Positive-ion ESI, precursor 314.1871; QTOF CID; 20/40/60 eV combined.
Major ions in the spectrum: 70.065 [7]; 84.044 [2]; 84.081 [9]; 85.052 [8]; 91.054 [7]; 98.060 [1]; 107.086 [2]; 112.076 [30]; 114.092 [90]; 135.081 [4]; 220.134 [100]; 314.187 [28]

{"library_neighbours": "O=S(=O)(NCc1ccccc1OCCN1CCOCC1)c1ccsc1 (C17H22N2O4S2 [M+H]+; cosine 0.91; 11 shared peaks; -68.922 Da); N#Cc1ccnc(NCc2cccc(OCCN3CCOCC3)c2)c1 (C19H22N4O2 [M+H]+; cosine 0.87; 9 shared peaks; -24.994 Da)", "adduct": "[M+H]+", "candidate_formulas": "C18H23N3O2 (+2.5 ppm), C12H25F2N3O4 (-4.8 ppm), C10H28ClN7S (-5.5 ppm); 25 CHNOPSFCl formulas within 10 ppm", "formula": "C18H23N3O2", "smiles": "c1ccc(NCc2ccccc2OCCN2CCOCC2)nc1", "name": "N-({2-[2-(morpholin-4-yl)ethoxy]phenyl}methyl)pyridin-2-amine"}
